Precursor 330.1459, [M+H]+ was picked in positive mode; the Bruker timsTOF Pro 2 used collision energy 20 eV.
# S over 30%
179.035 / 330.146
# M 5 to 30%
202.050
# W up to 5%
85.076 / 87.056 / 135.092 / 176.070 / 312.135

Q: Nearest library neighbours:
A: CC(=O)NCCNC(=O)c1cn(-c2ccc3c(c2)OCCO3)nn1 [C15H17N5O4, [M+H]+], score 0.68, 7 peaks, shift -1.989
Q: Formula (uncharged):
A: C17H19N3O4
Q: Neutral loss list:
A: H2O (water) to 312.135
Q: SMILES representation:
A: O=C(O)COc1ccc(C(=O)NC2CCCC2n2cccn2)cc1
Q: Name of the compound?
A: rac-2-(4-{[(1R,2S)-2-(1H-pyrazol-1-yl)cyclopentyl]carbamoyl}phenoxy)acetic acid
